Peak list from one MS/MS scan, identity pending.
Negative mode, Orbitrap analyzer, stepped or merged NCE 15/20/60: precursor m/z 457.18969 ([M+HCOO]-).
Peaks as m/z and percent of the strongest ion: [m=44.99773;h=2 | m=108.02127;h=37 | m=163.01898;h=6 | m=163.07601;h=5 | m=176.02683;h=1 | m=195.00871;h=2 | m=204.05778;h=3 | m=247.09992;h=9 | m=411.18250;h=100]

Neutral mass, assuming [M+HCOO]-: 457.18969 - 44.9982 = 412.1915 Da.
Formula: C24H29ClN2O2, -0.7 ppm, RDBE 11 (one of 54 candidates at 5 ppm).
Key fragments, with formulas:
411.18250 C24H28ClN2O2-, loss of formic acid from the adduct (CH2O2)
247.09992 C14H16ClN2-, loss of C11H14O4
204.05778 C12H11ClN-, loss of C13H19NO4
163.07601 C10H11O2-, loss of C15H19ClN2O2
State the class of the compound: Indoles and derivatives / Indoles
Answer: C24H29ClN2O2, CC(C)(Cc1c[nH]c2ccc(Cl)cc12)NCCOc1ccccc1OCC1CC1
